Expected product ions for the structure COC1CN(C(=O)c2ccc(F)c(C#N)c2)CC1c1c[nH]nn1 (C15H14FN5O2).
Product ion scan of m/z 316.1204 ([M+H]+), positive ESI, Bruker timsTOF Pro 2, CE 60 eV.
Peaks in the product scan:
120.025 | 100 (C7H3FN+); 100.019 | 42 (C7H2N+); 148.031 | 31; 148.020 | 27 (C8H3FNO+); 80.050 | 3 (C5H6N+); 93.014 | 2 (C6H2F+); 99.011 | 2
Ion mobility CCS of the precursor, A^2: 175.8
